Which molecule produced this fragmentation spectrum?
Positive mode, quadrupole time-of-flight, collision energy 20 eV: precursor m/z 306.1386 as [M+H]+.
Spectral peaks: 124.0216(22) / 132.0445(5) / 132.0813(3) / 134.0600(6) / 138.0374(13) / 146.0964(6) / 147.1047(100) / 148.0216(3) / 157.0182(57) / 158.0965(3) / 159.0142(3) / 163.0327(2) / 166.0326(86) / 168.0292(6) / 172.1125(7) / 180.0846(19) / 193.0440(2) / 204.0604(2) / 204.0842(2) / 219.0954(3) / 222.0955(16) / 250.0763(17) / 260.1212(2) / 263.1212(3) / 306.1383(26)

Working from [M+H]+: M = 306.1386 - 1.0073 = 305.1313 Da.
Formula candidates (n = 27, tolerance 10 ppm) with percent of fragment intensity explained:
C8H18F3N5O4 +0.8 ppm, 53%
C9H22F2N3O4P -0.9 ppm, 53%
C14H19N5OS +1.0 ppm, 99%
C11H20FN5O2S -2.8 ppm, 91%
C12H24N3O2PS -4.5 ppm, 72%
We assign C14H19N5OS, which fits the MS/MS peaks best (+1.0 ppm; RDBE = 8).
Annotated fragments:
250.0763 C10H12N5OS+, loss of C4H8
222.0955 C12H16NOS+, loss of C2H4N4
180.0846 C10H14NS+, loss of C4H6N4O
172.1125 C12H14N+, loss of C2H6N4OS
166.0326 C8H8NOS+, loss of C6H12N4
157.0182 C4H5N4OS+, loss of C10H15N
147.1047 C10H13N+, loss of C4H7N4OS
138.0374 C7H8NS+, loss of C7H12N4O
134.0600 C8H8NO+, loss of C6H12N4S
Candidate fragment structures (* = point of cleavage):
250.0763 *c1ccccc1NC(=O)CSc1nnnn1C
222.0955 *SCC(=O)Nc1ccccc1C(C)CC
166.0326 *SCC(=O)Nc1ccccc1*
157.0182 *C(=O)CSc1nnnn1C
Verdict: N-[2-(butan-2-yl)phenyl]-2-[(1-methyl-1H-1,2,3,4-tetrazol-5-yl)sulfanyl]acetamide, formula C14H19N5OS, SMILES CCC(C)c1ccccc1NC(=O)CSc1nnnn1C.
